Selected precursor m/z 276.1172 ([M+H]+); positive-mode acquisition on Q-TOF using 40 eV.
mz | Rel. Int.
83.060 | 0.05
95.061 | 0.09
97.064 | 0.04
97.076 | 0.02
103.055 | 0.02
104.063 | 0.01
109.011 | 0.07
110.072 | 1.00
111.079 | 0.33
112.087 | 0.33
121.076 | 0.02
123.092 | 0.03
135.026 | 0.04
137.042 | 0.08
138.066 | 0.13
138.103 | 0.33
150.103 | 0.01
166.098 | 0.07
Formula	C14H17N3OS
Rdbe	8
Groups	amide, thioether, benzene ring, pyrazole
Smiles	Cc1cc(NC(=O)C(C)Sc2ccccc2)n(C)n1
